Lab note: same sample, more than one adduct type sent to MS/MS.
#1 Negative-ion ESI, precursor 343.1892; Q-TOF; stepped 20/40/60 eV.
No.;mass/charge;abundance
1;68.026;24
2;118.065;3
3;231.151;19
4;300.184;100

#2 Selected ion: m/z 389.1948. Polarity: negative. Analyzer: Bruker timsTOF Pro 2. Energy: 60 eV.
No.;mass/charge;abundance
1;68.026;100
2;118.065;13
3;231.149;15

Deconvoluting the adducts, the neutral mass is 344.1965 from 343.1892 as [M-H]-, 344.1966 from 389.1948 as [M+HCOO]-.
1. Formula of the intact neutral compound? C17H24N6O2
2. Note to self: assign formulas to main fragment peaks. from the [M+HCOO]- precursor, 231.149 C14H19N2O-; 118.065 C8H8N-; 68.026 C2H2N3-
3. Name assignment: 2-(carbamoylamino)-4-methyl-N-({4-[(1H-1,2,4-triazol-1-yl)methyl]phenyl}methyl)pentanamide
4. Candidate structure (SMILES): c1cc(Cn2cncn2)ccc1CNC(=O)C(CC(C)C)NC(N)=O
